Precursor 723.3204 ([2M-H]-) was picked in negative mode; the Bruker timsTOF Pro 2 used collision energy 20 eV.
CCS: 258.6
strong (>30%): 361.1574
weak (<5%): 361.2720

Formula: C19H23FN2O4
Fragments: 361.1574 C19H22FN2O4-
